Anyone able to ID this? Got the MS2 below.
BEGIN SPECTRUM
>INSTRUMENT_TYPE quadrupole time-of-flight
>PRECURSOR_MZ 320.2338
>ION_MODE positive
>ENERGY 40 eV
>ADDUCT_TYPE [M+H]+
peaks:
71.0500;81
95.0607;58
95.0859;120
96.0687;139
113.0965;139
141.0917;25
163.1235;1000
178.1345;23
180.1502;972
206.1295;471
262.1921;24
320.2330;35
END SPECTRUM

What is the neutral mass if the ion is [M+H]+? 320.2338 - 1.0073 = 319.2265 Da.
A 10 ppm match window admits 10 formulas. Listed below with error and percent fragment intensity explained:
C18H29N3O2 +1.7 ppm, 100%
C16H34NO3P -3.5 ppm, 95%
C17H34ClNO2 -4.0 ppm, 57%
C11H26FN9O +6.5 ppm, 51%
C16H28F3N3 +9.4 ppm, 63%
m/z 96.0687 is explained by C18H29N3O2 as C5H8N2+; no subformula of C16H34NO3P matches it.
Chosen: C18H29N3O2. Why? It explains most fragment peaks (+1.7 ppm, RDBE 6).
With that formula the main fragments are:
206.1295 C11H16N3O+, loss of C7H14O
180.1502 C10H18N3+, loss of C8H12O2
163.1235 C10H15N2+, loss of C8H15NO2
113.0965 C7H13O+, loss of C11H17N3O
96.0687 C5H8N2+, loss of C13H22NO2
Each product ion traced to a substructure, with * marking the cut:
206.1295 *C(=O)N1CCC(Cc2nccn2C)CC1
180.1502 *N1CCC(Cc2nccn2C)CC1
163.1235 *CCC(CC*)Cc1nccn1C
113.0965 *C1CCCOC1CC
The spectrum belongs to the C18H29N3O2 compound CCC1OCCCC1C(=O)N1CCC(Cc2nccn2C)CC1.
